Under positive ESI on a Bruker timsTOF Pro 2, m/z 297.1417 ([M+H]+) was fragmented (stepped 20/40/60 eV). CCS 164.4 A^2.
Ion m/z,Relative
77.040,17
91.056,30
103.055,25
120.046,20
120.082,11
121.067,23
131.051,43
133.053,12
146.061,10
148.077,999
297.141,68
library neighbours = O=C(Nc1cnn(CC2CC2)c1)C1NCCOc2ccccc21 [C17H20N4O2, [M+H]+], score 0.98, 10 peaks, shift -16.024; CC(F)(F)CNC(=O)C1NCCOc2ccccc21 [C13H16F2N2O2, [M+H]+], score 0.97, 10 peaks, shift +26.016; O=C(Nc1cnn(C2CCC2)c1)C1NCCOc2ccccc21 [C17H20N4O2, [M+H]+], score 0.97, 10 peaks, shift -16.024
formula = C15H18F2N2O2
precursor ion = C15H19F2N2O2+
groups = amide, secondary amine, benzene ring, piperidine
smiles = O=C(C1NCCOc2ccccc21)N1CCCC(F)(F)C1
